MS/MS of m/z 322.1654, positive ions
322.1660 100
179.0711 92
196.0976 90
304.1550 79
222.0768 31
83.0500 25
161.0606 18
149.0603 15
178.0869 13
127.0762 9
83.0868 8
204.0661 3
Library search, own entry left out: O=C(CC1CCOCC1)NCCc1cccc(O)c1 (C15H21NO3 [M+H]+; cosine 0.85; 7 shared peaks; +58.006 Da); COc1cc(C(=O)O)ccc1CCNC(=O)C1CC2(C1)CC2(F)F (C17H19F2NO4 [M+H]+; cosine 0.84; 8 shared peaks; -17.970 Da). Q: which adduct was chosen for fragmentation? [M+H]+. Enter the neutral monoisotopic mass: 321.1576. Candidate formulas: C17H23NO5 (+1.6 ppm), C12H24ClF4N3 (-4.2 ppm), C16H24N3O2P (-7.8 ppm); 28 CHNOPSFCl formulas within 10 ppm. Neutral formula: C17H23NO5. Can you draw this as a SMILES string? COc1cc(C(=O)O)ccc1CCNC(=O)C1CC(C)OC1C. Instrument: Bruker timsTOF Pro 2. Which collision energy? 20 eV. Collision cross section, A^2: 177.1.
